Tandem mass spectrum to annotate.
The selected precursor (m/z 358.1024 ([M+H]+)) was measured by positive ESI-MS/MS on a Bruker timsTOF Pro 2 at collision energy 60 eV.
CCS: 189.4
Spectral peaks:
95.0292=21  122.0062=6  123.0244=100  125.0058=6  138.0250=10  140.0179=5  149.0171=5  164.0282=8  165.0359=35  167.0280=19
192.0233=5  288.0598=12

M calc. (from [M+H]+): 358.1024 - 1.0073 = 357.0951 Da
102 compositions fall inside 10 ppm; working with C18H16FN3O2S (+1.1 ppm; RDBE 12).
Fragment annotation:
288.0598 C14H11FN3OS+, loss of C4H6O
164.0282 C7H6N3S+, loss of C11H11FO2
149.0171 C7H5N2S+, loss of C11H12FNO2
123.0244 C7H4FO+, loss of C11H13N3OS
95.0292 C6H4F+, loss of C12H13N3O2S
Fragment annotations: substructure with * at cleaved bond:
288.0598 *Nc1nc2ccc(NC(=O)c3ccccc3F)cc2s1
164.0282 *Nc1ccc2nc(N*)sc2c1
123.0244 *C(=O)c1ccccc1F
95.0292 *c1ccccc1F
Correct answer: CCCC(=O)Nc1nc2ccc(NC(=O)c3ccccc3F)cc2s1 with formula C18H16FN3O2S
